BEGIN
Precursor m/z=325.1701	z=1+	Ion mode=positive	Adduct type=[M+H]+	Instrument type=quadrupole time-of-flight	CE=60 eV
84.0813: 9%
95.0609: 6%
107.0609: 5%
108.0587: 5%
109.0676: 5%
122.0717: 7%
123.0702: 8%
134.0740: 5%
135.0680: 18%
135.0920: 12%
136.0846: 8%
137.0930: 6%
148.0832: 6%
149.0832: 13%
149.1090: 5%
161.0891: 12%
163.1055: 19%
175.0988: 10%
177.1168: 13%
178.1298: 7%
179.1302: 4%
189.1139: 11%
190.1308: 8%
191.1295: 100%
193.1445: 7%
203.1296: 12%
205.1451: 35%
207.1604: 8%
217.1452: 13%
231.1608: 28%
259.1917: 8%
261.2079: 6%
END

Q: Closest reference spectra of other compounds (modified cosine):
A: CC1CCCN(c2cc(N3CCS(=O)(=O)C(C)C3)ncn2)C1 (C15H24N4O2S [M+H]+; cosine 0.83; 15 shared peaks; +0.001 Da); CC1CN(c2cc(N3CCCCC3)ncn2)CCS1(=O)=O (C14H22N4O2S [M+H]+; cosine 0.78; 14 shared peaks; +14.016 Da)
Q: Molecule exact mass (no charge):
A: 324.1620
Q: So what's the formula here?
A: C15H24N4O2S
Q: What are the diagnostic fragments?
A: 84.0813 = tetrahydropyridinium (piperidine type)
Q: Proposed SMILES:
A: CC1CCN(c2cc(N3CCCCC3)ncn2)CCS1(=O)=O
